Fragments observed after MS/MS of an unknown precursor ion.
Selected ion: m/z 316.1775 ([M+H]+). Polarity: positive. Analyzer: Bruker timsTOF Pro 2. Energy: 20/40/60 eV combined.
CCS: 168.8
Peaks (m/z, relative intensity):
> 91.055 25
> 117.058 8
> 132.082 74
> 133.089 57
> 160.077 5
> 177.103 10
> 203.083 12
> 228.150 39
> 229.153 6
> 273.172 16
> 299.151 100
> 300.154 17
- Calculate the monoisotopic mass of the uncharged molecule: 315.1695
- Parent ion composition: C16H22N5O2+
- Fragment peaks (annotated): 299.151 C16H19N4O2+; 273.172 C15H21N4O+; 228.150 C14H18N3+; 203.083 C11H11N2O2+; 177.103 C10H13N2O+; 133.089 C9H11N+; 132.082 C9H10N+; 91.055 C7H7+
- Formula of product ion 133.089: C9H11N+
- Which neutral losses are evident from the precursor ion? H3N (ammonia) to 299.151, CHNO (isocyanic acid) to 273.172
- Telltale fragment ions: 91.055 = benzyl/tropylium
- Which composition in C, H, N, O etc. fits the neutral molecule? C16H21N5O2
- Number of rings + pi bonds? 9
- Substructure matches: amide; imide; aniline nitrogen; urea; benzene ring; pyrazole
- Library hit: [2-({3-[(3,5-dimethyl-1H-pyrazol-1-yl)methyl]phenyl}amino)propanoyl]urea
- Connectivity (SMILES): Cc1cc(C)n(Cc2cccc(NC(C)C(=O)NC(N)=O)c2)n1
